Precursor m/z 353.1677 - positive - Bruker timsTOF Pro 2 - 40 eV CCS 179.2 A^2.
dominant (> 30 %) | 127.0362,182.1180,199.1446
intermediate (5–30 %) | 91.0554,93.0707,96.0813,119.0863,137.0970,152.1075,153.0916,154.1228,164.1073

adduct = [M+H]+
neutral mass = 352.1598
precursor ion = C18H23F2N2O3+
fragments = 199.1446 C10H19N2O2+, 182.1180 C10H16NO2+, 164.1073 C10H14NO+, 154.1228 C9H16NO+, 152.1075 C9H14NO+, 127.0362 C7H5F2+, 96.0813 C6H10N+
formula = C18H22F2N2O3
rdbe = 8
groups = amide; benzene ring; piperidine; aryl fluoride
smiles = NC(=O)C1CCOC1C1CCN(C(=O)Cc2cccc(F)c2F)CC1
name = (2R,3S)-2-{1-[2-(2,3-difluorophenyl)acetyl]piperidin-4-yl}oxolane-3-carboxamide
